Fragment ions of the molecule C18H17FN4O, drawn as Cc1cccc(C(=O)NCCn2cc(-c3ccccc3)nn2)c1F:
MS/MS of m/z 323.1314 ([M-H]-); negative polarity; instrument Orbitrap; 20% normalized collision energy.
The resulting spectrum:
116.0493 4
144.0556 100
275.1172 16
323.1305 3
